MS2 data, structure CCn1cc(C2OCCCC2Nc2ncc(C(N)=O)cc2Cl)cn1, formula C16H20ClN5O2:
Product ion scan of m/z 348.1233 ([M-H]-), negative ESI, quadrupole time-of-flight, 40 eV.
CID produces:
# m/z | intensidade | atribuição
91.0299 | 0.174 | C5H3N2-
134.0348 | 0.257 | C6H4N3O-
134.0371 | 0.109 | 
170.0121 | 1.000 | C6H5ClN3O-
196.0269 | 0.050 | 
196.0296 | 0.053 | C8H7ClN3O-
197.0276 | 0.029 | 
348.1268 | 0.310 | 
